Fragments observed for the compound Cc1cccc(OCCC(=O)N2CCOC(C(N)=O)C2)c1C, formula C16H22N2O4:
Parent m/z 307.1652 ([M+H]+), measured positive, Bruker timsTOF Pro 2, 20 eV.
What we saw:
m/z (Th) | rel. int. [%] | Annotation
86.0601 | 17 | C4H8NO+
131.0820 | 97 | C5H11N2O2+
177.0918 | 60 | C11H13O2+
185.0927 | 100 | C8H13N2O3+
307.1657 | 54 | C16H23N2O4+
CCS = 174.4
